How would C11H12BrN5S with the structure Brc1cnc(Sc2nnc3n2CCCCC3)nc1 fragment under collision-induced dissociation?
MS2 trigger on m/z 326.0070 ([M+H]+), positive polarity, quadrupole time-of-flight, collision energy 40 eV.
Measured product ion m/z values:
- dominant, >30%: 267.0246 326.0073
- intermediate, 5-30%: 189.1141 190.9280 211.9691 214.9276 230.9372 270.9529
